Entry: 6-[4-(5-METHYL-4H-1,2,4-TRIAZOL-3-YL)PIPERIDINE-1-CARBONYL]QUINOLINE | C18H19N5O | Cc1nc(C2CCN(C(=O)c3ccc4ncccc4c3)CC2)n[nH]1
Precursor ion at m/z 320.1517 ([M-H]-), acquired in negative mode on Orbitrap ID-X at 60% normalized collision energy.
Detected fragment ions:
BEGIN PEAKS
41.998 : 40
108.056 : 3
121.064 : 14
122.072 : 2
128.050 : 4
134.072 : 2
136.087 : 100
148.087 : 15
171.055 : 5
END PEAKS
